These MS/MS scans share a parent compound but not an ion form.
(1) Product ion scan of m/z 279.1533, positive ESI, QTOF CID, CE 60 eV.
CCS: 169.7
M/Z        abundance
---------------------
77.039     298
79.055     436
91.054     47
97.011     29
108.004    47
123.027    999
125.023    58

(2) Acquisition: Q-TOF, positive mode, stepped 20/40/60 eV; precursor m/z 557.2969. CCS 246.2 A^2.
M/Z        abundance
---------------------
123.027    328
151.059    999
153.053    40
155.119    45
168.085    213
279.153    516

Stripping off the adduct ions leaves 278.1460 from 279.1533 as [M+H]+, 278.1448 from 557.2969 as [2M+H]+.
formula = C15H22N2OS
fragments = from the [2M+H]+ precursor, 279.153 C15H23N2OS+; 168.085 C9H14NS+; 155.119 C8H15N2O+; 151.059 C9H11S+; 123.027 C7H7S+
smiles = Cc1ccc(SCCNC(=O)NC2CCCC2)cc1
